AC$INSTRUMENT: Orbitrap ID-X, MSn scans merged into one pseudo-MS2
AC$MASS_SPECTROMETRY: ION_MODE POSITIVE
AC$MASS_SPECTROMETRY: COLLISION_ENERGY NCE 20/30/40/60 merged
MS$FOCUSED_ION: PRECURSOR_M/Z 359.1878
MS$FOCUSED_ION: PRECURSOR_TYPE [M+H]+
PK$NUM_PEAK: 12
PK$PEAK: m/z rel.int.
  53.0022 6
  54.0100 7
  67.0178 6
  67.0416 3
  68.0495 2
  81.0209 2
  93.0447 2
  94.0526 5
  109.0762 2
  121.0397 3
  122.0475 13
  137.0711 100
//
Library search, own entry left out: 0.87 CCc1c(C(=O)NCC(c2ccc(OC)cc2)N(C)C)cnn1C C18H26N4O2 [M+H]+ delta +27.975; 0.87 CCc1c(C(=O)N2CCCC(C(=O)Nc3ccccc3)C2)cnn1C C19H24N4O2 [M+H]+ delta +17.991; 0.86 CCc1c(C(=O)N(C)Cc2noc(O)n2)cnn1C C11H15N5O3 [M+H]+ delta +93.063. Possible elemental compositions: C19H23FN4O2 (+0.1 ppm), C11H27FN6O4S (+1.9 ppm), C18H30O5S (-2.4 ppm), C11H30N6O3S2 (-4.3 ppm); 30 CHNOPSFCl formulas within 5 ppm. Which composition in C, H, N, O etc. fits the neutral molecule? C19H23FN4O2. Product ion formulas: 137.0711 C7H9N2O+, 122.0475 C6H6N2O+, 67.0178 C4H3O+, 54.0100 C3H2O+, 53.0022 C3HO+. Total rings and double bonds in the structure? 10. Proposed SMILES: CCc1c(C(=O)N2CCCN(C(=O)c3ccc(F)cc3)CC2)cnn1C.
